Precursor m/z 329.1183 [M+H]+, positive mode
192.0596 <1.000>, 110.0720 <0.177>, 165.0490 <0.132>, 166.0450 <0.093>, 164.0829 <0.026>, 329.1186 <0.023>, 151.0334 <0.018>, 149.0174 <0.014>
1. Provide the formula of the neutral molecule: C15H16N6OS
2. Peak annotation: 192.0596 C9H10N3S+, 166.0450 C7H8N3S+, 110.0720 C5H8N3+
3. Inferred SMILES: Cc1csc2c(NC3CCN(c4cnn(C)c4)C3=O)ncnc12
4. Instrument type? Bruker timsTOF Pro 2
5. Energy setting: 40 eV
6. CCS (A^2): 181.3
